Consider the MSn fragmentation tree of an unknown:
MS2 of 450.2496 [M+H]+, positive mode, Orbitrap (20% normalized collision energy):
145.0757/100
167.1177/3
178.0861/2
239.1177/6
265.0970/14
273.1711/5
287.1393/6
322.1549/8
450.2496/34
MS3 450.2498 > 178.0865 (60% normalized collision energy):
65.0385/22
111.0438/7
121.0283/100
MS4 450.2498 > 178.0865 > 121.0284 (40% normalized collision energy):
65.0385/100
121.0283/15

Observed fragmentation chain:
C25H32N5O3+ -(C15H20N4O)-> C10H12NO2+ -(C3H7N)-> C7H5O2+
1. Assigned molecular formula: C25H31N5O3
2. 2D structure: Cc1ccc2nc(COc3ccccc3C(=O)NCCCN3CCCC(C(N)=O)C3)cn2c1
